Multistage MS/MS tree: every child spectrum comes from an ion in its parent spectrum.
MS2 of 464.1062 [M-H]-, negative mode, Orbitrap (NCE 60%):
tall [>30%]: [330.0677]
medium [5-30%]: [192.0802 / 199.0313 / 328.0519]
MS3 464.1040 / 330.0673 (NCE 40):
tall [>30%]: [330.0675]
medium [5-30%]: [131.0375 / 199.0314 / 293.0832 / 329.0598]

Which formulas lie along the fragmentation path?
C29H19ClNO3-, minus C8H6O2 gives C21H13ClNO-
Question: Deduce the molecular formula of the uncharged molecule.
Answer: C29H20ClNO3
Question: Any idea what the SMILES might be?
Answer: c1ccc(C(=C2C(=O)N(Cc3cccc(C(=O)O)c3)c3ccccc32)c2ccc(Cl)cc2)cc1
